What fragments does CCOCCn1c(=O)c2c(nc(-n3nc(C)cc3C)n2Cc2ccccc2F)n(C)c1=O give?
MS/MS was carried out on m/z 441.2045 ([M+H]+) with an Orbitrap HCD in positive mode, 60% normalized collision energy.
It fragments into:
idx                 M/Z                 relative abundance  annotation
1                   109.0443            1000                C7H6F+
2                   136.0552            36
3                   149.0818            34
4                   163.0974            62
5                   190.1084            44
6                   217.0959            40
7                   286.1176            73
8                   287.1251            74                  C13H15N6O2+
